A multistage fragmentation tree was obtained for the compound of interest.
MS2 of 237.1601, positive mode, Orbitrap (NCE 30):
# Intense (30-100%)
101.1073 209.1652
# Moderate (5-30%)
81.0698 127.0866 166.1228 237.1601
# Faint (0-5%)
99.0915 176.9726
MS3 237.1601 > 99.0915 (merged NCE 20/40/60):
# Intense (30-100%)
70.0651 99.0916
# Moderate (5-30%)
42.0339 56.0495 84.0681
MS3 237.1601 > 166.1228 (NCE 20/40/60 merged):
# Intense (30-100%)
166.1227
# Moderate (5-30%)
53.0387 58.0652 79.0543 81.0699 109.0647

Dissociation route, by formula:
C13H21N2O2+ -(C8H10O2)-> C5H11N2+
C13H21N2O2+ -(C3H5NO)-> C10H16NO+
- What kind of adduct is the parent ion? [M+H-H2O]+
- State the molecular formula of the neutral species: C13H22N2O3
- Propose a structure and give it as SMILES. C1(CC(=O)N2CCN(C)CC2)(C(=O)O)CCCC1
